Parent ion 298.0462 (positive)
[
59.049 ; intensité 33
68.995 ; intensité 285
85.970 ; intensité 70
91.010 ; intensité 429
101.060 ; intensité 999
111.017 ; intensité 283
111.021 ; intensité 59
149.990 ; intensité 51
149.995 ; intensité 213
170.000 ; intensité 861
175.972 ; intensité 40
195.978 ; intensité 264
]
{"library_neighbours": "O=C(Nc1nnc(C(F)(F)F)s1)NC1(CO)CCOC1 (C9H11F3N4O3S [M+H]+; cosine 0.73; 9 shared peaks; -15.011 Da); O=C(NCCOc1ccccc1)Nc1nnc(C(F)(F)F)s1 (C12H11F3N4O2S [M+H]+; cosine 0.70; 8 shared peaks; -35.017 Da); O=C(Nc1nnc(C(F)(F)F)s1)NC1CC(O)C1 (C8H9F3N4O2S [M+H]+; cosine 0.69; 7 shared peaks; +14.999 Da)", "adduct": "[M+H]+", "neutral_mass": "297.0395", "formula": "C9H10F3N3O3S", "precursor_ion": "C9H11F3N3O3S+", "fragments": "195.978 C4HF3N3OS+; 175.972 C4F2N3OS+; 101.060 C5H9O2+; 68.995 CF3+; 59.049 C3H7O+", "name": "methyl 4-{[5-(trifluoromethyl)-1,3,4-thiadiazol-2-yl]carbamoyl}butanoate", "smiles": "COC(=O)CCCC(=O)Nc1nnc(C(F)(F)F)s1", "instrument": "Bruker timsTOF Pro 2", "collision_energy": "60 eV", "ccs": "156.1"}
